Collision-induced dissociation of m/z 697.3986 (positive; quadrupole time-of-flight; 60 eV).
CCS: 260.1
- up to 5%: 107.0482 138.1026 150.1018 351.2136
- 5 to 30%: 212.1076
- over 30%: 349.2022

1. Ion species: [2M+H]+
2. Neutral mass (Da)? 348.1950
3. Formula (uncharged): C21H24N4O
4. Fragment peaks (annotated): 349.2022 C21H25N4O+; 212.1076 C14H14NO+
5. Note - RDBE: 12
6. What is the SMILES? Oc1cccc(CNc2ccc(Cc3nnc4n3CCCCC4)cc2)c1
